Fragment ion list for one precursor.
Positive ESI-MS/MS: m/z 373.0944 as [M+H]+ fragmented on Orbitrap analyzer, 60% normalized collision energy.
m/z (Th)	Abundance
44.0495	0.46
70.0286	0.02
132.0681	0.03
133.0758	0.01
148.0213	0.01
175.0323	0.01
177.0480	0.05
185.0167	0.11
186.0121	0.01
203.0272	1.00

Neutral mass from [M+H]+: 373.0944 - 1.0073 = 372.0871 Da.
Accurate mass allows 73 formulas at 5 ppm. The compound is C15H15F3N4O2S (+0.9 ppm, 9 rings plus double bonds).
Identify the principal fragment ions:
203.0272 C10H7N2OS+, loss of C5H9F3N2O
185.0167 C10H5N2S+, loss of C5H11F3N2O2
177.0480 C9H9N2S+, loss of C6H7F3N2O2
44.0495 C2H6N+, loss of C13H10F3N3O2S
Annotated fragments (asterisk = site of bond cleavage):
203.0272 *C(=O)Nc1csnc1-c1ccccc1
177.0480 *Nc1csnc1-c1ccccc1
We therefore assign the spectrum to O=C(NCC(F)(F)F)C(C)NC(=O)Nc1csnc1-c1ccccc1, a compound of formula C15H15F3N4O2S.
